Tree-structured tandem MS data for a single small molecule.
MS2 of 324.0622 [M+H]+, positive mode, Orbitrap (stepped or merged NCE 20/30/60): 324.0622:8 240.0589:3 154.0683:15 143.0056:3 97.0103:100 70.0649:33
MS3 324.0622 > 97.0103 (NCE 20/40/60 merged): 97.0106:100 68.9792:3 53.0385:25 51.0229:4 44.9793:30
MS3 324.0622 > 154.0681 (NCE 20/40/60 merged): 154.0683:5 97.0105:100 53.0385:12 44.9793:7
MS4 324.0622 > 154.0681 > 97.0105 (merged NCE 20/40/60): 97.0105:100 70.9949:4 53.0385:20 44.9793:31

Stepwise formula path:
C16H16ClFNOS+ -(C11H11ClFNO)-> C5H5S+
C16H16ClFNOS+ -(C8H4ClFO)-> C8H12NS+ -(C3H7N)-> C5H5S+
FORMULA	C16H15ClFNOS
SMILES	O=C(Cc1c(F)cccc1Cl)N(Cc1ccsc1)C1CC1
